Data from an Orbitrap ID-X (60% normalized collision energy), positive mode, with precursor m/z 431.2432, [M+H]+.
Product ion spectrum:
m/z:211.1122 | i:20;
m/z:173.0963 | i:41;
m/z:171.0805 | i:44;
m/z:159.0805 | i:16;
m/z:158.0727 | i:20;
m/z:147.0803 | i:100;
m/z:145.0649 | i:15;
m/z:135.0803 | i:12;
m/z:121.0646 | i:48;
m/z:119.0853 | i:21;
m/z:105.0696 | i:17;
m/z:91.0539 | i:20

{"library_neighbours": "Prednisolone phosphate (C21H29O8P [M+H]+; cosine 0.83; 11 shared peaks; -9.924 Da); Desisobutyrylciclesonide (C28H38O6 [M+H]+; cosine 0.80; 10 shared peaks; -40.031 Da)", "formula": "C25H34O6", "class": "Lipids and lipid-like molecules > Steroids and steroid derivatives > Hydroxysteroids", "groups": "ketone, alcohol, steroid-type tetracycle", "name": "budesonide", "smiles": "CCCC1OC2CC3C4CCC5=CC(=O)C=CC5(C)C4C(O)CC3(C)C2(C(=O)CO)O1"}
